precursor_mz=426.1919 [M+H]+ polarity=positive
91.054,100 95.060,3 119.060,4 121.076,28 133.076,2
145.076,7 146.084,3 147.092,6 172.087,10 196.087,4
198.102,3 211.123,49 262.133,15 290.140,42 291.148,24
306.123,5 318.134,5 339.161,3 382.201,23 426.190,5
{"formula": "C25H23N5O2", "precursor_ion": "C25H24N5O2+", "fragments": "382.201 C24H24N5+; 290.140 C17H16N5+; 262.133 C17H16N3+; 121.076 C7H9N2+; 91.054 C7H7+", "diagnostic_ions": "91.054 = benzyl/tropylium", "rdbe": "17", "smiles": "O=C(OCc1ccccc1)c1nc2ccccc2nc1N1CCN(c2ccccn2)CC1", "name": "BENZYL 3-[4-(PYRIDIN-2-YL)PIPERAZIN-1-YL]QUINOXALINE-2-CARBOXYLATE", "instrument": "Orbitrap ID-X", "collision_energy": "NCE 30"}
